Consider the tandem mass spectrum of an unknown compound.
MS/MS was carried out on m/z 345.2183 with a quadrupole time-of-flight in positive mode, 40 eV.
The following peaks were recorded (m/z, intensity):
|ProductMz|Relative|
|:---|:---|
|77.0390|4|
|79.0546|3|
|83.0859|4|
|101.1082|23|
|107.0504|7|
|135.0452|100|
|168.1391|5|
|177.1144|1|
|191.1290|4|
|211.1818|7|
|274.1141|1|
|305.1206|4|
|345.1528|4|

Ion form [M+H]+; neutral M computed as 345.2183 - 1.0073 = 344.2110.
Q: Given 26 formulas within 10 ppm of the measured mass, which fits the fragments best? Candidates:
C13H28N8OS +1.0 ppm, 97%
C20H28N2O3 +3.0 ppm, 94%
C14H29N6O2P +6.0 ppm, 97%
C13H25FN8O2 +7.5 ppm, 97%
Tied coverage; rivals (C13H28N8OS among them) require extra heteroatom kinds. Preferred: C20H28N2O3, +3.0 ppm, RDBE 8.
Top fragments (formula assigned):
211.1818 C12H23N2O+, loss of C8H6O2
168.1391 C10H18NO+, loss of C10H11NO2
135.0452 C8H7O2+, loss of C12H22N2O
107.0504 C7H7O+, loss of C13H22N2O2
101.1082 C5H13N2+, loss of C15H16O3
83.0859 C6H11+, loss of C14H18N2O3
77.0390 C6H5+, loss of C14H24N2O3; phenyl
Parts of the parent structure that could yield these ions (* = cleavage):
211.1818 *N1CCCN(C(=O)CC2CCCC2)CC1
135.0452 *C(=O)c1ccc(O)c(C)c1
107.0504 *c1ccc(O)c(C)c1
101.1082 *N1CCCN(*)CC1
Formula C20H28N2O3 - structure Cc1cc(C(=O)N2CCCN(C(=O)CC3CCCC3)CC2)ccc1O.
